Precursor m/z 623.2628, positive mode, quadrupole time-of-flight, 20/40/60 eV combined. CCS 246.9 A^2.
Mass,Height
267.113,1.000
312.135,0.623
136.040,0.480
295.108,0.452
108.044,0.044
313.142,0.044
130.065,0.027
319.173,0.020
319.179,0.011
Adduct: [2M+H]+
Formula: C17H17N3O3
Fragments: 312.135 C17H18N3O3+, 295.108 C17H15N2O3+, 267.113 C16H15N2O2+, 136.040 C7H6NO2+, 108.044 C6H6NO+
Rdbe: 11
Groups: amide; benzene ring; pyridine
Smiles: c1cccc2c1CC(C(N)=O)N(C(=O)c1cc(C)[nH]c(=O)c1)C2
Name: (3S)-2-(2-hydroxy-6-methylpyridine-4-carbonyl)-1,2,3,4-tetrahydroisoquinoline-3-carboxamide
